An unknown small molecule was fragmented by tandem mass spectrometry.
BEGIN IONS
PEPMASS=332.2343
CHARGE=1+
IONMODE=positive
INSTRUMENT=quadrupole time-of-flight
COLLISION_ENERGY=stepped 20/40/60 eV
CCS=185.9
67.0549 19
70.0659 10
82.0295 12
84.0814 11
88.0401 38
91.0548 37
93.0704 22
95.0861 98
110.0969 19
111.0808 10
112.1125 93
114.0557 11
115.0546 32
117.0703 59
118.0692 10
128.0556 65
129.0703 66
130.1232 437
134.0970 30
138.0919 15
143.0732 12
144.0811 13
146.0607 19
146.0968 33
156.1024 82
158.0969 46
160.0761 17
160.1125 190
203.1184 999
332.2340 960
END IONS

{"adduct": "[M+H]+", "neutral_mass": "331.2260", "precursor_ion": "C19H30N3O2+", "fragments": "203.1184 C12H15N2O+; 160.1125 C11H14N+; 156.1024 C8H14NO2+; 130.1232 C7H16NO+; 129.0703 C10H9+; 117.0703 C9H9+; 112.1125 C7H14N+; 95.0861 C7H11+", "formula": "C19H29N3O2", "smiles": "C1C(C)CC(CO)CN1C(=O)NC1CCN(C)C1c1ccccc1", "name": "3-(hydroxymethyl)-5-methyl-N-(1-methyl-2-phenylpyrrolidin-3-yl)piperidine-1-carboxamide"}
